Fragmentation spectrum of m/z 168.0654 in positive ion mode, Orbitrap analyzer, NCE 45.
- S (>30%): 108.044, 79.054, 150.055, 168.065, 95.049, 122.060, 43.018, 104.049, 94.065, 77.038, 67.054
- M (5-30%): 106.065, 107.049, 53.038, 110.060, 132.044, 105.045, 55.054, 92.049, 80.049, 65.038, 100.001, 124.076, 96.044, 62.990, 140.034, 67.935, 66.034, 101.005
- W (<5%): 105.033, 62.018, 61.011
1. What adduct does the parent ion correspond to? [M+H]+
2. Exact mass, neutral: 167.0582
3. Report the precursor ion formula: C8H10NO3+
4. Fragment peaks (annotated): 150.055 C8H8NO2+; 122.060 C7H8NO+; 108.044 C6H6NO+
5. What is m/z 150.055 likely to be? C8H8NO2+
6. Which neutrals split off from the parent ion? H2O (water) to 150.055; CH2O2 (formic acid (or H2O + CO)) to 122.060
7. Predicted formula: C8H9NO3
8. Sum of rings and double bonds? 5
9. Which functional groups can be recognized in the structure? carboxylic acid; pyridine
10. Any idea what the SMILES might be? Cc1cc(=O)[nH]c(C)c1C(=O)O
